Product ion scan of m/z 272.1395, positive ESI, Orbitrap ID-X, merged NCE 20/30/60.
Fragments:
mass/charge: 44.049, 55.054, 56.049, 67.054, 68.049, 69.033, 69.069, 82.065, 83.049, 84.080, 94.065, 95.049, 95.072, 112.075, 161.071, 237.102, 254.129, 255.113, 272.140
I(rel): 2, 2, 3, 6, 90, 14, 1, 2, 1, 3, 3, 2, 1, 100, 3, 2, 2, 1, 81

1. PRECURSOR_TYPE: [M+H]+
2. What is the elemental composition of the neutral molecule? C15H17N3O2
3. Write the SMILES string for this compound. O=C(CC1CCNC1)Nc1cccc(-c2cnco2)c1
